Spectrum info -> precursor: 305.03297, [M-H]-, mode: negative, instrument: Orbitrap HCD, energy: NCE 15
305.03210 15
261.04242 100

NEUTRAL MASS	306.0407
CANDIDATE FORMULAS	C8H3F5N8 (+0.5 ppm), C14H11ClN2O4 (-1.6 ppm), C7H7F5N4O4 (+4.9 ppm); 37 CHNOPSFCl formulas within 5 ppm
FORMULA	C14H11ClN2O4
FRAGMENTS	261.04242 C13H10ClN2O2-
CLASS	Carboxylic acids and derivatives / Amino acids, peptides, and analogues
SMILES	O=C(O)CNC(=O)c1ncc(-c2cccc(Cl)c2)cc1O
NAME	Vadadustat
